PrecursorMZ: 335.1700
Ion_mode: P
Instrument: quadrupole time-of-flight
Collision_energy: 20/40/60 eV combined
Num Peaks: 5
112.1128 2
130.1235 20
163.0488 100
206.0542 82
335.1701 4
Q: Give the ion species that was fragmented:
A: [M+H]+
Q: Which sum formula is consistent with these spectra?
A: C14H21F3N4O2
Q: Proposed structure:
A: C(n1ccnc1CNC(=O)N1CC(C)OC(CC)C1)C(F)(F)F
